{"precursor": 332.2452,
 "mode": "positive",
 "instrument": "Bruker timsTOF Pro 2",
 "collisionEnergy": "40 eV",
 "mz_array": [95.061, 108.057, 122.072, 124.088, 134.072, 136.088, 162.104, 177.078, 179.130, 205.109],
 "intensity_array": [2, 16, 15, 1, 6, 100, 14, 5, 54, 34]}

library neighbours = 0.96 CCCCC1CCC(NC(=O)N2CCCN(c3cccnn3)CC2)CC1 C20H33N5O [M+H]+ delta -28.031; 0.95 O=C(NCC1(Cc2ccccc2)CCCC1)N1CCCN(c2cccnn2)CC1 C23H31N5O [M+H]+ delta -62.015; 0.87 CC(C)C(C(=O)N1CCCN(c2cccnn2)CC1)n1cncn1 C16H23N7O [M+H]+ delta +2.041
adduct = [M+H]+
formula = C18H29N5O
precursor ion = C18H30N5O+
name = N-(4-ethylcyclohexyl)-4-(pyridazin-3-yl)-1,4-diazepane-1-carboxamide
smiles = CCC1CCC(NC(=O)N2CCCN(c3cccnn3)CC2)CC1
